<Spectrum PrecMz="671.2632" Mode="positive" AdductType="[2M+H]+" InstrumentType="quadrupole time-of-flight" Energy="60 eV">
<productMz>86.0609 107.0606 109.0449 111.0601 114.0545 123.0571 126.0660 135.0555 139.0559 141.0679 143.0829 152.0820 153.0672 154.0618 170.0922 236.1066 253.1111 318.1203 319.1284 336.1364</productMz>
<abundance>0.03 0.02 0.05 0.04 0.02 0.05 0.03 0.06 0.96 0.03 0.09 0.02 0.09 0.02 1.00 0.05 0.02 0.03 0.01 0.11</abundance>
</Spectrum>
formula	C16H18FN3O4
fragments	170.0922 C7H12N3O2+, 143.0829 C6H11N2O2+, 139.0559 C8H8FO+
name	2-(5-fluoro-2-methoxyphenyl)-N-[(3S,4S)-4-(1H-pyrazol-4-yloxy)oxolan-3-yl]acetamide
smiles	COc1ccc(F)cc1CC(=O)NC1COCC1Oc1cn[nH]c1
